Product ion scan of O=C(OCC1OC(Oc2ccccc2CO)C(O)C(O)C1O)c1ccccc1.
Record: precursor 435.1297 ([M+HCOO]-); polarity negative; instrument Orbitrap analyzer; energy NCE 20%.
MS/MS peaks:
123.045	100
121.029	2
44.998	40
